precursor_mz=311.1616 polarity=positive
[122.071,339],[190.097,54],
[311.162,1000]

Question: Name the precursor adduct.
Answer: [M+H]+
Question: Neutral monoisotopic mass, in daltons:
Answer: 310.1542
Question: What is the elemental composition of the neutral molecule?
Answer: C16H18N6O
Question: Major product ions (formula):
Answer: 190.097 C10H12N3O+, 122.071 C6H8N3+
Question: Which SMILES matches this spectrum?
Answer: O=C(c1cc2c(nn1)CCC2)N1CCN(c2ncccn2)CC1
Question: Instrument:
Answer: Orbitrap ID-X
Question: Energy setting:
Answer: NCE 20%
